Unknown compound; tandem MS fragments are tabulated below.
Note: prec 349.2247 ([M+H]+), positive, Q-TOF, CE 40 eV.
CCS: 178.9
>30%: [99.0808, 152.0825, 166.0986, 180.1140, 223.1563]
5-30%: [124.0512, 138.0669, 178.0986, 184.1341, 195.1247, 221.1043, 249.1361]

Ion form [M+H]+; neutral M computed as 349.2247 - 1.0073 = 348.2174.
The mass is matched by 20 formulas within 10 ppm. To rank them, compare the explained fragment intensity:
C15H29FN4O4 +0.4 ppm, 100%
C16H33N2O4P -1.1 ppm, 100%
C17H33ClN2O3 -1.6 ppm, 100%
C18H28N4O3 +3.7 ppm, 100%
C11H28N10OS +1.7 ppm, 98%
Coverage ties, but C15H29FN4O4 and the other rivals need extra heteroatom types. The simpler C18H28N4O3 is right (+3.7 ppm; RDBE 7).
Fragment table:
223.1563 C11H19N4O+, loss of C7H10O2
180.1140 C9H14N3O+, loss of C9H15NO2
166.0986 C8H12N3O+, loss of C10H17NO2
152.0825 C7H10N3O+, loss of C11H19NO2
99.0808 C6H11O+, loss of C12H18N4O2
Fragment-to-structure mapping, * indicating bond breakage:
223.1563 *N1CCCN(c2nccc(OCC)n2)CC1
99.0808 *C1CCCOC1C
Everything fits CCOc1ccnc(N2CCCN(C(=O)C3CCCOC3C)CC2)n1, a C18H28N4O3 molecule.
Note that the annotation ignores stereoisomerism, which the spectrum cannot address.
